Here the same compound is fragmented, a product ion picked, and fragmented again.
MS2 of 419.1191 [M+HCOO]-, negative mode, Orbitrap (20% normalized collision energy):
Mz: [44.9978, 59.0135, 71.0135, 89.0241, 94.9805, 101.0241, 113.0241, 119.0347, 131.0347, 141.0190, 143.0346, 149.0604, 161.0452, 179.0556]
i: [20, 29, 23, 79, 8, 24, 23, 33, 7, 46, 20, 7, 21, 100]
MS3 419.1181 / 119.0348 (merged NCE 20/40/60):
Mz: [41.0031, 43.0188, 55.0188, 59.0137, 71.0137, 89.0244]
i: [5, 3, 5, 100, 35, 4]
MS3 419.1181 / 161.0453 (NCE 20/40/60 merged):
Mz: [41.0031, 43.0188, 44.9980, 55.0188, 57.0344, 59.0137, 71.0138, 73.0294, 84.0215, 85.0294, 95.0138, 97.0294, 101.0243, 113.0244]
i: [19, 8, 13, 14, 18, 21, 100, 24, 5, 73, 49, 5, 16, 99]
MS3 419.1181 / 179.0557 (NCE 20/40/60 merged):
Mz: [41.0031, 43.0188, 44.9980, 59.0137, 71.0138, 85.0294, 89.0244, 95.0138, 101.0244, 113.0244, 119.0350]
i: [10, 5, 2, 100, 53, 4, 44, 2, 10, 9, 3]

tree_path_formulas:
C17H23O12-, minus C13H16O8 gives C4H7O4-
C17H23O12-, minus C11H14O7 gives C6H9O5-
C17H23O12-, minus C11H12O6 gives C6H11O6-
Question: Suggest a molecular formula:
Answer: C16H22O10
Question: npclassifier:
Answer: Terpenoids / Monoterpenoids
Question: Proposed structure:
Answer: C=CC1C(OC2OC(CO)C(O)C(O)C2O)OC=C2C(=O)OCCC21O
Question: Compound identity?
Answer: Swertiamarin
Question: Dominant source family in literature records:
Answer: Gentianaceae
